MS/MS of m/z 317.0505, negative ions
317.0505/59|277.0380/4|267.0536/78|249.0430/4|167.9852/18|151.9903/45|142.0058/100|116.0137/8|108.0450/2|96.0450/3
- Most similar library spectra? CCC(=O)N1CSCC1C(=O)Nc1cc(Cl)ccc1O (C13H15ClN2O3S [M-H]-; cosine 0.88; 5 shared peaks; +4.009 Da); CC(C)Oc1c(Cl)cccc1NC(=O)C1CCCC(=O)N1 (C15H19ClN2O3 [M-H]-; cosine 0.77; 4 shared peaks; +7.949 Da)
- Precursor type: [M-H]-
- Formula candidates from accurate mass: C17H10N4OS (+0.8 ppm), C13H13ClF2N2O3 (-1.6 ppm), C11H13Cl2FN6 (+4.7 ppm); 38 CHNOPSFCl formulas within 5 ppm
- What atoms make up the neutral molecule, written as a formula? C13H13ClF2N2O3
- Assign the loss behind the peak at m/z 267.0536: CF2
- What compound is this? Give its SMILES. O=C1CCCC(C(=O)Nc2ccc(Cl)cc2OC(F)F)N1
- Instrument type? Orbitrap ID-X
- Collision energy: merged NCE 20/30/60
